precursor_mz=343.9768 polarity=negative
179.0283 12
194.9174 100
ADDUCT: [M-H]-
FORMULA: C13H10Cl3N3O2
PRECURSOR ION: C13H9Cl3N3O2-
SMILES: c1(Cl)cc(Cl)c(OCC(=O)NN=Cc2ccc[nH]2)c(Cl)c1
INSTRUMENT: Orbitrap ID-X
COLLISION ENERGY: NCE 20%
